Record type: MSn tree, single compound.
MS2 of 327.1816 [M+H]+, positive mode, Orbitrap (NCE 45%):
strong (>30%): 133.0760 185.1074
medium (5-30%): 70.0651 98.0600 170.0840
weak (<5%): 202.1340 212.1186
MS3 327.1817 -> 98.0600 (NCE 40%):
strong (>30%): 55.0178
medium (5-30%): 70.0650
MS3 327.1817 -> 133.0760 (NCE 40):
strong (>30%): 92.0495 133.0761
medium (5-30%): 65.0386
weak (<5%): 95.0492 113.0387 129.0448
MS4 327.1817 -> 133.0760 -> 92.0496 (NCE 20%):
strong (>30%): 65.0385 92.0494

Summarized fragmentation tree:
C18H23N4O2+ -(C13H15N3O)-> C5H8NO+
C18H23N4O2+ -(C10H14N2O2)-> C8H9N2+ -(C2H3N)-> C6H6N+
Identify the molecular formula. C18H22N4O2
Tentative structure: Cn1c(C2CCCN2C(=O)C2CCCC(=O)N2)nc2ccccc21
